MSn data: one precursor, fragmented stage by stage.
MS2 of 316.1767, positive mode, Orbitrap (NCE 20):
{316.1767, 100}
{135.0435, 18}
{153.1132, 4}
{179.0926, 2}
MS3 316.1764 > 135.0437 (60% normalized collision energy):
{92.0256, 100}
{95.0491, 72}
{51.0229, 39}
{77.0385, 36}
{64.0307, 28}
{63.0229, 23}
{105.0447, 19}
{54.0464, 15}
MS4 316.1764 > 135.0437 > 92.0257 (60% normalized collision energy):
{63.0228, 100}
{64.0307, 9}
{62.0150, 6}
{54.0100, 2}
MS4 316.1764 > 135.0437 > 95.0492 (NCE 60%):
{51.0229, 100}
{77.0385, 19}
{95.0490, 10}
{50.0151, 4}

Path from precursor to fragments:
C16H22N5O2+ -(C8H15N5)-> C8H7O2+ -(C2H3O)-> C6H4O+
C16H22N5O2+ -(C8H15N5)-> C8H7O2+ -(C2O)-> C6H7O+
adduct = [M+H]+
formula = C16H21N5O2
smiles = COc1ccc(C(=O)Nc2cnc(N(C)C)nc2N(C)C)cc1
